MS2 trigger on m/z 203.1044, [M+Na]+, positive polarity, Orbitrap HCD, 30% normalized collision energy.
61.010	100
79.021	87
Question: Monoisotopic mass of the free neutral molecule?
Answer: 180.1150
Question: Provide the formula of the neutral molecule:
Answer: C11H16O2
